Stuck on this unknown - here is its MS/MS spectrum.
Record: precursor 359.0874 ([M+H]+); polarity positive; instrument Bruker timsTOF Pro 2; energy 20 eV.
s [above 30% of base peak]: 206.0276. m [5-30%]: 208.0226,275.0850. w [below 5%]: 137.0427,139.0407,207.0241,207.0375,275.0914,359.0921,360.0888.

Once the [M+H]+ adduct is accounted for, M = 359.0874 - 1.0073 = 358.0801 Da.
131 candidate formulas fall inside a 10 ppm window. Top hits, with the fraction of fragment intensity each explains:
C13H10F4N6O2 0.0 ppm, 98%
C17H14N2O7 +0.1 ppm, 98%
C12H11N10O2P -0.8 ppm, 98%
C18H18N2O2S2 -2.4 ppm, 97%
Tie-break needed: C18H18N2O2S2 = C17H14N2O7 on fragment coverage. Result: C18H18N2O2S2 (-2.4 ppm, RDBE 11).
How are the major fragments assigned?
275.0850 C14H15N2O2S+, loss of C4H4S
208.0226 C13H6NS+, loss of C5H13NO2S
206.0276 C10H8NO2S+, loss of C8H11NS
137.0427 C8H9S+, loss of C10H10N2O2S
Portions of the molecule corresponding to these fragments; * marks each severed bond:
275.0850 *C1CCCN1C(=O)c1ccc2c(c1)NC(=O)CCS2
206.0276 *C(=O)c1ccc2c(c1)NC(=O)CCS2
137.0427 *CCCC(*)c1cccs1
Confirmed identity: 7-[2-(thiophen-2-yl)pyrrolidine-1-carbonyl]-2,3,4,5-tetrahydro-1,5-benzothiazepin-4-one, C18H18N2O2S2, c1csc(C2CCCN2C(=O)c2ccc3c(c2)NC(=O)CCS3)c1
